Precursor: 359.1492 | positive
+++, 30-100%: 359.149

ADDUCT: [M+Na]+
NEUTRAL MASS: 336.1605
CANDIDATE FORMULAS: C18H25ClN2O2 (-1.4 ppm), C19H20N4O2 (+4.0 ppm), C15H26ClFN2O3 (-4.8 ppm); 22 CHNOPSFCl formulas within 5 ppm
FORMULA: C18H25ClN2O2
PRECURSOR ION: C18H25ClN2NaO2+
INSTRUMENT: Orbitrap ID-X
COLLISION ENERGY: NCE 20%
